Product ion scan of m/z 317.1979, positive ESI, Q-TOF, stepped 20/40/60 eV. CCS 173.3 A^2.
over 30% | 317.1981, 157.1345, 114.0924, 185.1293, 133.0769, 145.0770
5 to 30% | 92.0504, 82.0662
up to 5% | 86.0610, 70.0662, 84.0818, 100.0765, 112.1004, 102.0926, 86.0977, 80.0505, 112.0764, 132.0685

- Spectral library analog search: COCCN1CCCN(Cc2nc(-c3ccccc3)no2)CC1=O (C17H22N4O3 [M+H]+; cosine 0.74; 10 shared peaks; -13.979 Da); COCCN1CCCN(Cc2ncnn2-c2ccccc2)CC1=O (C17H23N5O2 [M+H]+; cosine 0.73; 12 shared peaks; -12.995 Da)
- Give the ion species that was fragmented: [M+H]+
- How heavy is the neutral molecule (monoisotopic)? 316.1899
- Candidate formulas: C12H27F3N4S (-0.7 ppm), C17H24N4O2 (+2.2 ppm), C12H22F2N8 (-9.3 ppm); 18 CHNOPSFCl formulas within 10 ppm
- Best-fit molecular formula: C17H24N4O2
- Fragment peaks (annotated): 185.1293 C9H17N2O2+, 157.1345 C8H17N2O+, 145.0770 C9H9N2+, 133.0769 C8H9N2+, 114.0924 C6H12NO+, 92.0504 C6H6N+, 86.0610 C4H8NO+, 82.0662 C5H8N+
- Which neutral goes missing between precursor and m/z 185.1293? C8H8N2
- Detected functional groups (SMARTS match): lactam; methoxy; tertiary amine; pyridine; imidazole
- Structure, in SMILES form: COCCN1CCCN(Cc2cnc3ccc(C)cn23)CC1=O
